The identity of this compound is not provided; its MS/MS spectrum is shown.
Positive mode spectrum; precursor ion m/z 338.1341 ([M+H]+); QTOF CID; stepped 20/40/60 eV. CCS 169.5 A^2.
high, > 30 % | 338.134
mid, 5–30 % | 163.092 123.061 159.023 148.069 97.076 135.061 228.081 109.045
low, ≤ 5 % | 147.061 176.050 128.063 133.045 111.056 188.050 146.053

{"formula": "C16H20FN3O2S", "smiles": "c1c(F)ccc(C2CCCN2S(=O)(=O)c2c(C)cnn2C)c1C"}
